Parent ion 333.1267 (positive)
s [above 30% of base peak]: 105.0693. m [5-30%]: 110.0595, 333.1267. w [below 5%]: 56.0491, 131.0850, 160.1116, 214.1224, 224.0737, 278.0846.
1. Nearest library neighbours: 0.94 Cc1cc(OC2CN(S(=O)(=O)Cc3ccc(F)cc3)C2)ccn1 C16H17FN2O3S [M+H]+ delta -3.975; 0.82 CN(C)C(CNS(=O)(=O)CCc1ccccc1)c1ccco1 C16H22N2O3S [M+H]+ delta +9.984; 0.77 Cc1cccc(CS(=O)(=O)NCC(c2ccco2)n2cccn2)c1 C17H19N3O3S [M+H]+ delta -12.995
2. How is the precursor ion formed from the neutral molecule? [M+H]+
3. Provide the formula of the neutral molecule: C17H20N2O3S
4. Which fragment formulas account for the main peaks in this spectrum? 110.0595 C6H8NO+, 105.0693 C8H9+
5. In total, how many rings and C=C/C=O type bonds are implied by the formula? 9
6. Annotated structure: Cc1cc(OC2CN(S(=O)(=O)CCc3ccccc3)C2)ccn1
7. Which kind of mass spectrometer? Orbitrap ID-X
8. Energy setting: NCE 30%
